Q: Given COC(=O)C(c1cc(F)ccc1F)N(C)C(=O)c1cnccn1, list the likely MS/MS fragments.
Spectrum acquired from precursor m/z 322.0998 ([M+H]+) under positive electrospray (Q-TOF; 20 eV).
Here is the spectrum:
**DOMINANT, 30-100%** 157.0465	262.0792
**INTERMEDIATE, 5-30%** 185.0414	290.0744
**MINOR, 0-5%** 107.0245	322.1005
Collision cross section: 161.1
